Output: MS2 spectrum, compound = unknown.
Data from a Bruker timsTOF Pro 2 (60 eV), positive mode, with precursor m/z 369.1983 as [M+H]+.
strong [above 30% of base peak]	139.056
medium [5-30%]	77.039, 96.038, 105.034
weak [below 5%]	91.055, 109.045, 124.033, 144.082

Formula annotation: C22H25FN2O2. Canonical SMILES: COc1ccc(CN2CC(CCN3CCCC3=O)c3ccccc32)cc1F.
